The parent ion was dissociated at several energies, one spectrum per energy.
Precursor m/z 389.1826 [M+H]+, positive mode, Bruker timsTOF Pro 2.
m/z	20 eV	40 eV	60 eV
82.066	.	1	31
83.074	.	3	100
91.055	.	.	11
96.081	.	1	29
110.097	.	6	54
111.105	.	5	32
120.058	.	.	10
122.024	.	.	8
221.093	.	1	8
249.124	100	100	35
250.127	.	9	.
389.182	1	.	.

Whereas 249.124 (C13H17N2O3+) is the most intense fragment under gentle conditions, 83.074 (C5H9N+) prevails under harsh ones.
FORMULA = C19H24N4O5
SMILES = O=[N+]([O-])c1ccccc1OCCN1CCCCC1c1nnc(C2CCCO2)o1
